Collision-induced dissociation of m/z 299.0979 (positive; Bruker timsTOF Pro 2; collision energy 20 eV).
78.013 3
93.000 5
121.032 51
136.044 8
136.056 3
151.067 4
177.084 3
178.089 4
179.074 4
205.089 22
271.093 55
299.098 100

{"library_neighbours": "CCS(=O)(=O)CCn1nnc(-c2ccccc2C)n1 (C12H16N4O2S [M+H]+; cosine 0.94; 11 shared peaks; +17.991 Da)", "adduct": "[M+H]+", "formula": "C12H15FN4O2S", "smiles": "CCS(=O)(=O)CCn1nnc(-c2ccc(F)c(C)c2)n1"}
